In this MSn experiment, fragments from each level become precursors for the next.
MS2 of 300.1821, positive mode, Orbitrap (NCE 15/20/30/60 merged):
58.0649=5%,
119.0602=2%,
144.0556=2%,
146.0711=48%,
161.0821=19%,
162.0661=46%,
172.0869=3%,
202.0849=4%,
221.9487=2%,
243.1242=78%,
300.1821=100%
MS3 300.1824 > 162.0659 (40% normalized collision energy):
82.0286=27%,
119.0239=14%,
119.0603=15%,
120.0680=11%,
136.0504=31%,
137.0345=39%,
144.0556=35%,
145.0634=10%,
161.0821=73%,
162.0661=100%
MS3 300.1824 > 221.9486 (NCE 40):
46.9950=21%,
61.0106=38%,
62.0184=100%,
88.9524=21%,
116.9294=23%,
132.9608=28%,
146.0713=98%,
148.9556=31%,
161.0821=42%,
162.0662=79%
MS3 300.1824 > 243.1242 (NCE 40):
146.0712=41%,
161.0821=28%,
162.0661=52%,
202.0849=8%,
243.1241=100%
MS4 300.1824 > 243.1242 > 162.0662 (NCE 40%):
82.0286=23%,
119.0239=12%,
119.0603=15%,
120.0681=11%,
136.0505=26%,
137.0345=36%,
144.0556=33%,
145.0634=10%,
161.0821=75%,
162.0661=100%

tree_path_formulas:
C16H22N5O+ -(C8H14N2)-> C8H8N3O+
C16H22N5O+ -(C3H7N)-> C13H15N4O+ -(C5H7N)-> C8H8N3O+
adduct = [M+H]+
formula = C16H21N5O
smiles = CN1CCN(c2ccc(-c3noc(CC4CC4)n3)cn2)CC1
